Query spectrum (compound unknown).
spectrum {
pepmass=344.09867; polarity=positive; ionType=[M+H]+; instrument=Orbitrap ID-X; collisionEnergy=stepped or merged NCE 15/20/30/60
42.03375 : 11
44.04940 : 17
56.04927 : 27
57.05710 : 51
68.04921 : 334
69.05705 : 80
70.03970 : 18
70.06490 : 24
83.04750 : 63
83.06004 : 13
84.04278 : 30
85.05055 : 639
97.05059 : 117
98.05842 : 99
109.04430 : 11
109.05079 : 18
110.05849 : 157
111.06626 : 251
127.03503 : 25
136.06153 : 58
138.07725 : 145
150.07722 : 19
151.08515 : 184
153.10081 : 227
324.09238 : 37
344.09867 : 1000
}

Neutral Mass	343.0915
Fragments	111.06626 C4H7N4+; 85.05055 C2H5N4+; 68.04921 C4H6N+
Formula	C13H15F2N5O2S
Rdbe	8
Smiles	O=S(=O)(c1cccc(C(F)F)c1)N1CCN(c2ncn[nH]2)CC1
